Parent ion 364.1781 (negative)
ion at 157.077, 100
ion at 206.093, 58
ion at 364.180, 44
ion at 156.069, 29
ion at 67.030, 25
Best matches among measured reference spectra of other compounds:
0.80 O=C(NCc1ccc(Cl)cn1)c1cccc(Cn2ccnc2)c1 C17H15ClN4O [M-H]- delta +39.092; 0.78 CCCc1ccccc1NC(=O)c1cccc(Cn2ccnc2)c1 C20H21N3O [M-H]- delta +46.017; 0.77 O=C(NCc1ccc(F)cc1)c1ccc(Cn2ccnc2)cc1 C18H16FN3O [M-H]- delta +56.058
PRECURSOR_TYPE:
[M-H]-
Monoisotopic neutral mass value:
365.1852
Possible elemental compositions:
C20H23N5O2 (+0.6 ppm), C17H24FN5O3 (-2.6 ppm), C17H33ClNO3P (-9.0 ppm), C18H33Cl2NO2 (-9.5 ppm); 40 CHNOPSFCl formulas within 10 ppm
What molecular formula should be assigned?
C20H23N5O2
Key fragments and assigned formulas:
206.093 C10H12N3O2-, 157.077 C10H9N2-, 156.069 C10H8N2-, 67.030 C3H3N2-
Substructures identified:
amide; alcohol; benzene ring; imidazole
Putative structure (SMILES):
O=C(Cc1ccc(-n2ccnc2)cc1)NC1CC(Cn2ccnc2)CC1O
Instrument:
Bruker timsTOF Pro 2
CE:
20/40/60 eV combined
CCS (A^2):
200.3
